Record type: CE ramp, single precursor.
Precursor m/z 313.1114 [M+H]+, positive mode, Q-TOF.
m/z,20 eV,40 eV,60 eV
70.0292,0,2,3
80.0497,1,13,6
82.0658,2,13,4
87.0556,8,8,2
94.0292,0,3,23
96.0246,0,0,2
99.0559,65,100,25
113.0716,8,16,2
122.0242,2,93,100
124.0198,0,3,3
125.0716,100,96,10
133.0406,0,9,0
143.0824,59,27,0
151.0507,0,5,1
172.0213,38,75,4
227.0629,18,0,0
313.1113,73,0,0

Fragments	227.0629 C10H9F2N2O2+; 172.0213 C7H4F2NO2+; 113.0716 C5H9N2O+; 99.0559 C4H7N2O+; 94.0292 C5H4NO+; 82.0658 C5H8N+; 80.0497 C5H6N+
Formula	C13H14F2N4O3
Smiles	O=C(c1ccc(OC(F)F)nc1)N1CC(N2CCNC2=O)C1
